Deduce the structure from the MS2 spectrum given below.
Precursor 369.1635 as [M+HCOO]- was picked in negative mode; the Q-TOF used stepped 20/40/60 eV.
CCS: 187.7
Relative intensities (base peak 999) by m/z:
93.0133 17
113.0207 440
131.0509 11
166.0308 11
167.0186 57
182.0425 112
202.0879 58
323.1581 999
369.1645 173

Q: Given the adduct [M+HCOO]-, what is the neutral mass? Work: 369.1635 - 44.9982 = 324.1653 Da.
Formula: C17H22F2N2O2, +1.1 ppm, RDBE 7 (one of 32 candidates at 10 ppm).
Here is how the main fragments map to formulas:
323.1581 C17H21F2N2O2-, loss of formic acid from the adduct (CH2O2)
182.0425 C9H6F2NO-, loss of C9H17NO3
167.0186 C8H3F2NO-, loss of C10H20NO3
113.0207 C6H3F2-, loss of C12H20N2O4
Matched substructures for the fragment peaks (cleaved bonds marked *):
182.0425 *C(=O)NC(C)c1ccc(F)c(F)c1
167.0186 *C(=O)NC(*)c1ccc(F)c(F)c1
113.0207 *c1ccc(F)c(F)c1
So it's CC(NC(=O)NC1C2CCOC2C1(C)C)c1ccc(F)c(F)c1, which fits C17H22F2N2O2.
